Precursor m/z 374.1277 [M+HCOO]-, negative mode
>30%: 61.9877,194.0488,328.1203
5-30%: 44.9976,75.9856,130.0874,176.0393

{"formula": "C15H23NO5S", "instrument": "Orbitrap ID-X", "collision_energy": "NCE 20"}
